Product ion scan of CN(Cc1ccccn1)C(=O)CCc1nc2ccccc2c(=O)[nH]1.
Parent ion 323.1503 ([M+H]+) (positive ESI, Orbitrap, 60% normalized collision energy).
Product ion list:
# 0-5%
44.0496 [C2H6N+]	92.0495 [C6H6N+]	120.0445 [C7H6NO+]	155.0605 [C10H7N2+]
# 5-30%
80.0495 [C5H6N+]	110.0601	123.0918 [C7H11N2+]	130.0652	132.0445 [C8H6NO+]	201.0661 [C11H9N2O2+]
# 30-100%
173.0712 [C10H9N2O+]
